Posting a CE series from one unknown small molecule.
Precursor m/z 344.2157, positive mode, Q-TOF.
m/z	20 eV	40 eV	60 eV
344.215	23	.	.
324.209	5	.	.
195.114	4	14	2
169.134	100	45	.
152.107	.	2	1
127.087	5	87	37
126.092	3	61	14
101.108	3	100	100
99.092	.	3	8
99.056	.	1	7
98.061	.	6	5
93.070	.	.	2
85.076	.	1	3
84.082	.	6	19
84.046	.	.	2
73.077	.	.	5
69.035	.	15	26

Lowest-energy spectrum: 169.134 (C9H17N2O+) on top. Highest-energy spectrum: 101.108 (C5H13N2+) on top.
1. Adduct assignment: [M+H]+
2. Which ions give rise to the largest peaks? 195.114 C10H15N2O2+; 169.134 C9H17N2O+; 127.087 C6H11N2O+; 126.092 C7H12NO+; 101.108 C5H13N2+; 84.082 C5H10N+; 69.035 C4H5O+
3. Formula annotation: C17H27F2N3O2
4. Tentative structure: O=C(NCC1CCC(F)(F)CC1)N1CCCN(C(=O)C2CC2)CC1
5. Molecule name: 4-cyclopropanecarbonyl-N-[(4,4-difluorocyclohexyl)methyl]-1,4-diazepane-1-carboxamide
